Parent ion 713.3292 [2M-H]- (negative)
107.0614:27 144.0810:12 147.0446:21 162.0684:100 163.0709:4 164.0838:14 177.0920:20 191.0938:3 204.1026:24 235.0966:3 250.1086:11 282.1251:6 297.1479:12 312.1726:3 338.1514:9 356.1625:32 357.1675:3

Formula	C19H23N3O4
Smiles	COc1cc2c(cc1OC)C(CC(=O)O)N(Cc1nccnc1C)CC2
Name	2-{6,7-dimethoxy-2-[(3-methylpyrazin-2-yl)methyl]-1,2,3,4-tetrahydroisoquinolin-1-yl}acetic acid
Instrument	Bruker timsTOF Pro 2
Collision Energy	60 eV
Ccs	265.6
